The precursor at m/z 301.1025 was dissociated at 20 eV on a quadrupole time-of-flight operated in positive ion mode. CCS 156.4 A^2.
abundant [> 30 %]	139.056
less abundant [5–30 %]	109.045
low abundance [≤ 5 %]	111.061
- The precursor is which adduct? [M+H]+
- Which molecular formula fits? C13H17FN2O3S
- Hallmark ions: 109.045 = fluorobenzyl
- Please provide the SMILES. O(C)c1ccc(F)cc1CSCC(=O)NC(=O)NCC
